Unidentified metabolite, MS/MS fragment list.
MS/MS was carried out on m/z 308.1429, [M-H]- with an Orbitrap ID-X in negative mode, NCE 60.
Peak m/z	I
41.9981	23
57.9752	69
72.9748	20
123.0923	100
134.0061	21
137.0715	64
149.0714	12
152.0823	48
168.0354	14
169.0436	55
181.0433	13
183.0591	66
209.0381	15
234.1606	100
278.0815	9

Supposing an [M-H]- ion, M works out to 308.1429 + 1.0073 = 309.1502 Da.
Accurate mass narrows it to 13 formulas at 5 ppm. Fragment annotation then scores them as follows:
C10H24ClN7S -0.2 ppm, 62%
C8H20FN9OS +2.0 ppm, 93%
C15H23N3O2S -3.0 ppm, 99%
C15H20FN3O3 +4.2 ppm, 39%
Scoring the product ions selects C15H23N3O2S (mass error -3.0 ppm, RDBE 6).
Taking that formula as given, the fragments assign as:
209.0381 C9H9N2O2S-, loss of C6H13N
183.0591 C8H11N2OS-, loss of C7H11NO
169.0436 C7H9N2OS-, loss of C8H13NO
137.0715 C7H9N2O-, loss of C8H13NOS
72.9748 C2HOS-, loss of C13H21N3O
57.9752 CNS-, loss of C14H22N2O2
41.9981 CNO-, loss of C14H22N2OS; cyanate
Suggested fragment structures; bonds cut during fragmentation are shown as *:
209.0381 *C(=O)CSc1nc(=O)c(CC)c(C)[nH]1
183.0591 *CSc1nc(=O)c(CC)c(C)[nH]1
169.0436 *Sc1nc(=O)c(CC)c(C)[nH]1
137.0715 *c1nc(=O)c(CC)c(C)[nH]1
With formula C15H23N3O2S, the structure that explains the spectrum is CCc1c(C)[nH]c(SCC(=O)NC2CCCCC2)nc1=O.
